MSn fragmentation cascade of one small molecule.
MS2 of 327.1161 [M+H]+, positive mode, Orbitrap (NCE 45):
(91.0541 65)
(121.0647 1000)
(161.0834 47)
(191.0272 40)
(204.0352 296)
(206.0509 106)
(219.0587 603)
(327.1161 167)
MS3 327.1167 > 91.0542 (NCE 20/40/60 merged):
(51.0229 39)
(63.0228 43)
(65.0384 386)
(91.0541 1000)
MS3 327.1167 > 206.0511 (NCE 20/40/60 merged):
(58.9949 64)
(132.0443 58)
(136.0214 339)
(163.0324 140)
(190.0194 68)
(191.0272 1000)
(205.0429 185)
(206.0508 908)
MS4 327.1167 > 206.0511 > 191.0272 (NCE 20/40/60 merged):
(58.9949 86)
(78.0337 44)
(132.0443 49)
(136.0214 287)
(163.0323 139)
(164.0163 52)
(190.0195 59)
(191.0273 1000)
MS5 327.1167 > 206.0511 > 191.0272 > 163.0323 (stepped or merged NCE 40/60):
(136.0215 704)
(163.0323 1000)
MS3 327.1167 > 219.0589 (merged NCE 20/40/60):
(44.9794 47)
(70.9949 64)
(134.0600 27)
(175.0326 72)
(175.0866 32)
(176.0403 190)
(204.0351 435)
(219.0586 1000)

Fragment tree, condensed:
C18H19N2O2S+ -(C11H12N2O2S)-> C7H7+
C18H19N2O2S+ -(C8H9O)-> C10H10N2OS+ -(CH3)-> C9H7N2OS+ -(CO)-> C8H7N2S+
C18H19N2O2S+ -(C7H8O)-> C11H11N2OS+
{"formula": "C18H18N2O2S", "smiles": "N(c1ccc(OC)cc1)c1nc(Cc2cccc(OC)c2)cs1"}
